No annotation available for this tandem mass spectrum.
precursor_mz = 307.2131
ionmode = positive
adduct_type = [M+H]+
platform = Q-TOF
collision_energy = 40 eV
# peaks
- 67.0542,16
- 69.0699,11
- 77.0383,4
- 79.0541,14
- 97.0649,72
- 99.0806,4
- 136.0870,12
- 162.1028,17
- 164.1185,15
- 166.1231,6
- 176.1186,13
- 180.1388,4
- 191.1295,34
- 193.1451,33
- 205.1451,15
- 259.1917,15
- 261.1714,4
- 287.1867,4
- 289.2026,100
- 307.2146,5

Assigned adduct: [M+H]+. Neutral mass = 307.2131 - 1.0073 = 306.2058 Da.
Considering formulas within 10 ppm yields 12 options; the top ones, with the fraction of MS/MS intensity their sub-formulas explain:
C16H26N4O2 +0.8 ppm, 99%
C13H27FN4O3 -2.9 ppm, 52%
C9H23FN10O +5.8 ppm, 57%
C12H22N10 +9.6 ppm, 47%
Result: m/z 259.1917 explained (C15H23N4+, C16H26N4O2); not explained (C9H23FN10O).
Taking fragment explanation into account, C16H26N4O2 ranks highest (+0.8 ppm; RDBE 6).
Annotated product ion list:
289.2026 C16H25N4O+, loss of water (H2O)
193.1451 C10H17N4+, loss of C6H10O2
191.1295 C10H15N4+, loss of C6H12O2
162.1028 C9H12N3+, loss of C7H15NO2
97.0649 C6H9O+, loss of C10H18N4O
Substructures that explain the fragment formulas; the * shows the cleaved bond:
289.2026 *C1(CN2CCCC(c3n[nH]c(C4CC4)n3)C2)CCOCC1
193.1451 *N1CCCC(c2n[nH]c(C3CC3)n2)C1
191.1295 *N1CCCC(c2n[nH]c(C3CC3)n2)C1
97.0649 *CC1(*)CCOCC1
Spectrum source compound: OC1(CN2CCCC(c3n[nH]c(C4CC4)n3)C2)CCOCC1, C16H26N4O2.
